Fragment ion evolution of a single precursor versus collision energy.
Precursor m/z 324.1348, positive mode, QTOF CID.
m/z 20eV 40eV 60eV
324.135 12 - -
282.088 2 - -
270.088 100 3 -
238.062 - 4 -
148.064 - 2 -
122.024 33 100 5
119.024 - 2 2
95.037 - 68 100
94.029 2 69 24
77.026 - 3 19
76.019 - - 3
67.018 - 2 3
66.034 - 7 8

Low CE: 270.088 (C14H12N3O3+) most intense. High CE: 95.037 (C5H5NO+) most intense.
Which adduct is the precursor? [M+H]+. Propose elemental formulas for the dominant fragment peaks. 270.088 C14H12N3O3+, 95.037 C5H5NO+, 94.029 C5H4NO+, 77.026 C5H3N+. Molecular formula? C18H17N3O3. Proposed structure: COc1ccccc1-c1noc(-c2ccnc(OC3CCC3)c2)n1.
